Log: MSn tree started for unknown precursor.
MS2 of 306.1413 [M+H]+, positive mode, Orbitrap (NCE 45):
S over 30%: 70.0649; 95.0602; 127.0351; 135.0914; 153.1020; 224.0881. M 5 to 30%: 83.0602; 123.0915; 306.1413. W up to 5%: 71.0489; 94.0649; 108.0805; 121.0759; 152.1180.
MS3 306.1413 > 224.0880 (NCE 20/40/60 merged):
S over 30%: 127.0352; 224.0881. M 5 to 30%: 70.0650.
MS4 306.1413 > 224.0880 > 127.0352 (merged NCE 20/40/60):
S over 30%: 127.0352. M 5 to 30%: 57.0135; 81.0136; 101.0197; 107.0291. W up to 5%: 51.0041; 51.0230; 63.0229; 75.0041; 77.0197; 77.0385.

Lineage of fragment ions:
C16H18F2N3O+ -(C4H6N2)-> C12H12F2NO+ -(C5H7NO)-> C7H5F2+
1. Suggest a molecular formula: C16H17F2N3O
2. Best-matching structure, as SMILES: Cc1cnn(CC2CN(C(=O)Cc3ccc(F)cc3F)C2)c1
